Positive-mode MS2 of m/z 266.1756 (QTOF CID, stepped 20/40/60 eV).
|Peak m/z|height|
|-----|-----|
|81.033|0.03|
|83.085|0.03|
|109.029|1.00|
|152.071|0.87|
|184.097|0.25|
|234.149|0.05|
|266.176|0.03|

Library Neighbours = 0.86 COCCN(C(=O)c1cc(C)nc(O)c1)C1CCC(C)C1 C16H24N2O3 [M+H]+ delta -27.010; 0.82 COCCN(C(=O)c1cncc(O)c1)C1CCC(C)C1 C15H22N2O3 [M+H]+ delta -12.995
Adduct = [M+H]+
Formula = C15H23NO3
Fragments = 234.149 C14H20NO2+, 184.097 C9H14NO3+, 152.071 C8H10NO2+, 109.029 C6H5O2+, 83.085 C6H11+, 81.033 C5H5O+
Smiles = COCCN(C(=O)c1occc1C)C1CCC(C)C1
